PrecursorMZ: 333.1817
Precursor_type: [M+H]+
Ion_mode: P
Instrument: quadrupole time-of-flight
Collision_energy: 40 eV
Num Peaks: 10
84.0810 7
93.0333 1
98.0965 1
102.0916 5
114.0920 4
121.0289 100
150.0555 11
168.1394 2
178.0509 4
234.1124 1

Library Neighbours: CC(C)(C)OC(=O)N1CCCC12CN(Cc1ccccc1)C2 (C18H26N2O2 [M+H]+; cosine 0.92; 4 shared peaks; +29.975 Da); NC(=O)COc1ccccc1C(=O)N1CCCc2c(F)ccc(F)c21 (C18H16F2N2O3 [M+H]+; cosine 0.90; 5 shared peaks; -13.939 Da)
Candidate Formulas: C11H24N8O2S (+0.4 ppm), C18H24N2O4 (+2.5 ppm), C23H24O2 (-9.7 ppm); 36 CHNOPSFCl formulas within 10 ppm
Formula: C18H24N2O4
Fragments: 178.0509 C9H8NO3+, 150.0555 C8H8NO2+, 121.0289 C7H5O2+, 102.0916 C5H12NO+, 84.0810 C5H10N+
Smiles: NC(=O)COc1ccccc1C(=O)N1CCCC(OCC2CC2)C1
